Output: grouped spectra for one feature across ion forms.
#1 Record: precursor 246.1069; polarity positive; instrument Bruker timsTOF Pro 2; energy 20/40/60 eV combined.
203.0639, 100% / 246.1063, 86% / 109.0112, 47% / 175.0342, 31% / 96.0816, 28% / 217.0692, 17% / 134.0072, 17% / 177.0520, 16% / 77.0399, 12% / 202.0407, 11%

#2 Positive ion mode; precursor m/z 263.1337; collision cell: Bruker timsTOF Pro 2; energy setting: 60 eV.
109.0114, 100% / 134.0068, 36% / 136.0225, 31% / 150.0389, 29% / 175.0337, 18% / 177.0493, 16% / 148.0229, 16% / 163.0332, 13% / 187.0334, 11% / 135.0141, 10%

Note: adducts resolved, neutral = 262.1262 from 246.1069 as [M+H-NH3]+; 262.1264 from 263.1337 as [M+H]+.
FORMULA	C13H18N4S
FRAGMENTS	from the [M+H]+ precursor, 177.0493 C9H9N2S+, 175.0337 C9H7N2S+, 148.0229 C8H6NS+, 136.0225 C7H6NS+, 134.0068 C7H4NS+
SMILES	c1ccc2sc(N3CCN(CCN)CC3)nc2c1
